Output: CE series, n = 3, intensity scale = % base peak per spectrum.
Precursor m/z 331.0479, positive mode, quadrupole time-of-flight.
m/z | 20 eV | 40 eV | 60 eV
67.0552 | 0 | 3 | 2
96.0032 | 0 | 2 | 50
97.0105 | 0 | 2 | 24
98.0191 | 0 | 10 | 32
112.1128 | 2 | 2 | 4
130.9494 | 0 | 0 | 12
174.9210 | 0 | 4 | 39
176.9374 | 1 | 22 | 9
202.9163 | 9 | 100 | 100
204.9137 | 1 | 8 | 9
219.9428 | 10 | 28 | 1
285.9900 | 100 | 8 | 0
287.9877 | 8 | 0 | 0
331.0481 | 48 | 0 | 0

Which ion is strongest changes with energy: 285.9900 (C11H13BrNOS+) at the low end, 202.9163 (C6H4BrOS+) at the high end.
1. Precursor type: [M+H]+
2. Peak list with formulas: 285.9900 C11H13BrNOS+; 219.9428 C6H7BrNOS+; 202.9163 C6H4BrOS+; 176.9374 C5H6BrS+; 174.9210 C5H4BrS+; 98.0191 C5H6S+; 97.0105 C5H5S+; 96.0032 C5H4S+
3. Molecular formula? C13H19BrN2OS
4. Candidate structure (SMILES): Cc1cc(C(=O)NC2CCCC2N(C)C)c(Br)s1
5. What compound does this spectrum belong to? 2-bromo-N-[(1R,2R)-2-(dimethylamino)cyclopentyl]-5-methylthiophene-3-carboxamide
